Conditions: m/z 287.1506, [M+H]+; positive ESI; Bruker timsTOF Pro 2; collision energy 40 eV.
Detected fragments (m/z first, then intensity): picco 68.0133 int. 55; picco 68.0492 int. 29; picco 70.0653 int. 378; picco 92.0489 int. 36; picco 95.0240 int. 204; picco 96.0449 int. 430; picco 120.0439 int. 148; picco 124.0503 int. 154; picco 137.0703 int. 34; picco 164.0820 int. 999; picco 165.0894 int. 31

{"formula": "C15H18N4O2", "smiles": "C1(Oc2ccncc2)CCN(c2cc(OCC)ncn2)C1"}
